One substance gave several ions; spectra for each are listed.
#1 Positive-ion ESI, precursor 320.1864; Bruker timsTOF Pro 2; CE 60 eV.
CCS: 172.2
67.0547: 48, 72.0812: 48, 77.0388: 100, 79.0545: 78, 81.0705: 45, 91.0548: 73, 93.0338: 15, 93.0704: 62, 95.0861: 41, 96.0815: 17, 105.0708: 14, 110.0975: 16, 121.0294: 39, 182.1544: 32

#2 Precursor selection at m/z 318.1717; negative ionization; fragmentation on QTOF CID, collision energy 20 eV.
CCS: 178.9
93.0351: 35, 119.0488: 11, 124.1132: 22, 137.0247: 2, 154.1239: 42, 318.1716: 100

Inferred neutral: 319.1791 from 320.1864 as [M+H]+, 319.1790 from 318.1717 as [M-H]-
formula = C18H25NO4
fragments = from the [M-H]- precursor, 154.1239 C9H16NO-; 124.1132 C8H14N-; 119.0488 C8H7O-; 93.0351 C6H5O-
smiles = O=C(O)c1ccccc1OCCN1CCCC2(CCOCC2)C1
